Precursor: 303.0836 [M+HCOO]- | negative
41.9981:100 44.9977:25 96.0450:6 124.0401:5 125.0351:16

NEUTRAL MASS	258.0852
FORMULA	C10H14N2O6
FRAGMENTS	125.0351 C5H5N2O2-, 124.0401 C6H6NO2-, 41.9981 CNO-
DIAGNOSTIC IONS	41.9981 = cyanate
SMILES	Cc1cn(C2OC(CO)C(O)C2O)c(=O)[nH]c1=O
NAME	5-Methyluridine
REPORTED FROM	Ctenodiscus crispatus
INSTRUMENT	Orbitrap ID-X
COLLISION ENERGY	NCE 60
